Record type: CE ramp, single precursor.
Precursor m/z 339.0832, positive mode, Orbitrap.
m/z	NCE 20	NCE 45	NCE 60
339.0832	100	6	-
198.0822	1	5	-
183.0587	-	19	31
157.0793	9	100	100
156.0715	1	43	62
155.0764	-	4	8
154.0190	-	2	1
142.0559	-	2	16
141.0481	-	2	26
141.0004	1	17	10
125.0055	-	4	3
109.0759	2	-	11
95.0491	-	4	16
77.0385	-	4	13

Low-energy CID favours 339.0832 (C15H19N2O3S2+), whereas high-energy CID favours 157.0793 (C7H13N2S+).
Adduct: [M+H]+
Formula: C15H18N2O3S2
Smiles: CC(C)(C)c1csc(NC(=O)CS(=O)(=O)c2ccccc2)n1
